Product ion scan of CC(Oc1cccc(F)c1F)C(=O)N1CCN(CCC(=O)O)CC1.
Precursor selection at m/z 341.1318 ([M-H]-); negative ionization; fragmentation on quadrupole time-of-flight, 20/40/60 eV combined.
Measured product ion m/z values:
> 113.022 65 [C6H3F2-];
> 129.016 999 [C6H3F2O-];
> 132.044 49;
> 183.026 566 [C9H5F2O2-];
> 223.063 45;
> 229.102 46;
> 341.130 956 [C16H19F2N2O4-]
